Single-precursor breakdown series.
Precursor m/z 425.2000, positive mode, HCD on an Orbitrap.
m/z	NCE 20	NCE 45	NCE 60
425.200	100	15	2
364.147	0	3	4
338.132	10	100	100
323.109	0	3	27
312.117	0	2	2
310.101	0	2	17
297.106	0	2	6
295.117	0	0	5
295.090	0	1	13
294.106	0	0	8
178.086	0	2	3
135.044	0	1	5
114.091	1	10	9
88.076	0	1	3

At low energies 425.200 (C23H29N4O2S+) dominates the spectrum; 338.132 (C19H20N3OS+) does so at high energies.
{"adduct": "[M+H]+", "fragments": "338.132 C19H20N3OS+, 310.101 C17H16N3OS+, 295.090 C17H15N2OS+, 114.091 C6H12NO+", "formula": "C23H28N4O2S", "smiles": "COc1ccc(-c2nc(N3CCN(CCO)CC3)c3c4c(sc3n2)CCCC4)cc1"}
